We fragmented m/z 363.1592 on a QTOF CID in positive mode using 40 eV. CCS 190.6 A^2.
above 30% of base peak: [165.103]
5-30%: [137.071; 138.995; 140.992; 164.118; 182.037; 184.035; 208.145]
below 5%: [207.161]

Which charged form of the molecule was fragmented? [M+H]+. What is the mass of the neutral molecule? 362.1510. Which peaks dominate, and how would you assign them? 208.145 C11H18N3O+; 182.037 C9H9ClNO+; 165.103 C9H13N2O+; 138.995 C7H4ClO+; 137.071 C7H9N2O+. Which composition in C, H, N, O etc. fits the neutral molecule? C18H23ClN4O2. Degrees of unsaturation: 9. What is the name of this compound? 2-chloro-N-(2-{[1-ethyl-3-(propan-2-yl)-1H-pyrazol-5-yl]formamido}ethyl)benzamide. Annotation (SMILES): CCn1nc(C(C)C)cc1C(=O)NCCNC(=O)c1ccccc1Cl.
